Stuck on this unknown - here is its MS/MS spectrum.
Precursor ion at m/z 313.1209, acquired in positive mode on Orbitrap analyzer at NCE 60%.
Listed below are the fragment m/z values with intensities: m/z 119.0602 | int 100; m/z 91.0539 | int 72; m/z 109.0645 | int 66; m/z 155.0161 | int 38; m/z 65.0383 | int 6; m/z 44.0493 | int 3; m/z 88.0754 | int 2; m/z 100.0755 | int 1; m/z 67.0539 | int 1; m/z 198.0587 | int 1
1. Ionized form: [M+H]+
2. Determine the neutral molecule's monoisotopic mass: 312.1144
3. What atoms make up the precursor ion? C14H21N2O4S+
4. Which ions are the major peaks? 155.0161 C7H7O2S+; 119.0602 C7H7N2+; 91.0539 C7H7+
5. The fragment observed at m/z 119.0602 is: C7H7N2+
6. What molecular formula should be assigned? C14H20N2O4S
7. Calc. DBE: 6
8. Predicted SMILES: Cc1ccc(S(=O)(=O)N(C)CC(=O)N2CCOCC2)cc1
